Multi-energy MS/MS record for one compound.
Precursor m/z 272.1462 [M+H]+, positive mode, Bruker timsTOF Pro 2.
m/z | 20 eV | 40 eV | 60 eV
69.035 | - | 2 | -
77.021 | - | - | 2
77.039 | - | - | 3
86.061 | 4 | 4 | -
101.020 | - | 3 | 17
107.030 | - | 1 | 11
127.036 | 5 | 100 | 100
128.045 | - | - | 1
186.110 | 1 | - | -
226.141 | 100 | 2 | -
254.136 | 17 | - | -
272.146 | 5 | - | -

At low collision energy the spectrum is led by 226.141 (C13H18F2N+); at high energy, 127.036 (C7H5F2+) takes over.
Q: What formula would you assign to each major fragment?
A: 254.136 C14H18F2NO+; 226.141 C13H18F2N+; 127.036 C7H5F2+
Q: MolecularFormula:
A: C14H19F2NO2
Q: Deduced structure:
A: CC(CCc1ccc(F)c(F)c1)NC(=O)C(C)(C)O
